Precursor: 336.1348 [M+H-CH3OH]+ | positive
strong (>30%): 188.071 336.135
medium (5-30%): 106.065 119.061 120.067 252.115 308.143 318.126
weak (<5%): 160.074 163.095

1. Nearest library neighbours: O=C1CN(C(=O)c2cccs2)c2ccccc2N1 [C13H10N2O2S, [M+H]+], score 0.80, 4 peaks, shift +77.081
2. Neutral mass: 367.1532
3. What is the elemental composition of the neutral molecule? C20H21N3O4
4. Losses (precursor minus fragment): H2O (water) to 318.126; CO (carbon monoxide) to 308.143
5. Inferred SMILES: COCc1cccc(NC(=O)CCC(=O)N2CC(=O)Nc3ccccc32)c1
6. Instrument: Bruker timsTOF Pro 2
7. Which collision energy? 20 eV
8. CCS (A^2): 165.7
